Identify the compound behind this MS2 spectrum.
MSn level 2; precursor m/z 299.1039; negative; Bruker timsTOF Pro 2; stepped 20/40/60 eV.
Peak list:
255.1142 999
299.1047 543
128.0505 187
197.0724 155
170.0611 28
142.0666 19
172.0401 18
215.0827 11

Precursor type [M-H-H2O]-; M(neutral) = 299.1039 + 19.0178 = 318.1217 Da.
At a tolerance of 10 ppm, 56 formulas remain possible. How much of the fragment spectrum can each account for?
C8H20ClFN6O4 -0.4 ppm, 99%
C16H18N2O5 +0.5 ppm, 100%
C9H18N8O3S -1.6 ppm, 100%
C10H19N6O4P +3.8 ppm, 100%
C9H15FN8O4 +5.4 ppm, 100%
Equal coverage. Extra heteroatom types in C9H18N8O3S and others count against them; C16H18N2O5 stands (+0.5 ppm, RDBE 9).
Reading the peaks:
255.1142 C15H15N2O2-, loss of carbon dioxide (CO2)
197.0724 C12H9N2O-, loss of C4H6O3
128.0505 C9H6N-, loss of C7H9NO4
Record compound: 4-[(2S)-1-acetyl-2,3-dihydro-1H-indole-2-carbonyl]morpholine-2-carboxylic acid [C16H18N2O5] CC(=O)N1c2ccccc2CC1C(=O)N1CCOC(C(=O)O)C1
